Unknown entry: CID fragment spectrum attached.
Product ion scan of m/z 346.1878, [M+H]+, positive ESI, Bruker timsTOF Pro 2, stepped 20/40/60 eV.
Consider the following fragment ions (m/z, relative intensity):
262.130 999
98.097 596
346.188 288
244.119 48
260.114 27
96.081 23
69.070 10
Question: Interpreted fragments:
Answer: 262.130 C12H16N5O2+, 244.119 C12H14N5O+, 98.097 C6H12N+
Question: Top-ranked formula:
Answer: C17H23N5O3
Question: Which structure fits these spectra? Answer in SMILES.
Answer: CC(C)(C)C(=O)N1CCC(Cn2c(-c3ncccn3)noc2=O)CC1
